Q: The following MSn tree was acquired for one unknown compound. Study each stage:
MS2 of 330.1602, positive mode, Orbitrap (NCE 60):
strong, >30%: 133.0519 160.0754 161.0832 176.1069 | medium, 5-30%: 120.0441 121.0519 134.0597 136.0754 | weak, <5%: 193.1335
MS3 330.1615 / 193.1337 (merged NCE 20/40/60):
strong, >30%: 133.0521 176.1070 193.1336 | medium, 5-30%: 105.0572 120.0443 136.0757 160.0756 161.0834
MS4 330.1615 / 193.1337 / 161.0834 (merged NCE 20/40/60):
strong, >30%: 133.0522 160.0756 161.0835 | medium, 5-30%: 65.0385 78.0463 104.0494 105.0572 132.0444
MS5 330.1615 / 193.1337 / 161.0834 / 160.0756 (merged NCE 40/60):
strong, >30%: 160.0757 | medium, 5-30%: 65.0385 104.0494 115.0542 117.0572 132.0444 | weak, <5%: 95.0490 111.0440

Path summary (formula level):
C18H21FN3O2+, minus C7H4FNO gives C11H17N2O+, minus CH6N gives C10H11NO+, minus H gives C10H10NO+
ADDUCT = [M+H]+
FORMULA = C18H20FN3O2
SMILES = O(C)c1ccccc1N1CCC(NC(=O)Nc2cccc(F)c2)C1
